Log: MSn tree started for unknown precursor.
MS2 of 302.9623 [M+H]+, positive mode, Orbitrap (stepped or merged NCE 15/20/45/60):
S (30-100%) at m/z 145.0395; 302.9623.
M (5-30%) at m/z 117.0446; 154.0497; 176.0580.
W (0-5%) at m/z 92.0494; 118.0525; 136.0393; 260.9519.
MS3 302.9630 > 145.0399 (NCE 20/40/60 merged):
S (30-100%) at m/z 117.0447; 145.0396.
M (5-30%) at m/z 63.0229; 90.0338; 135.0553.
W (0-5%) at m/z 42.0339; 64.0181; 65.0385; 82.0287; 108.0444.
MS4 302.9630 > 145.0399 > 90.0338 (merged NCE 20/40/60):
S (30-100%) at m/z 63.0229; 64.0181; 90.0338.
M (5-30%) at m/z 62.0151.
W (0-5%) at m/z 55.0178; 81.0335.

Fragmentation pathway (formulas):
C9H8IN2O2+ -(CH3IO)-> C8H5N2O+ -(C2HNO)-> C6H4N+
Which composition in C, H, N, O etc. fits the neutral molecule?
C9H7IN2O2
Resolved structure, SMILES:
COC(=O)c1ccc2ncc(I)n2c1
Proposed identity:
Methyl 3-iodoimidazo[1,2-a]pyridine-6-carboxylate
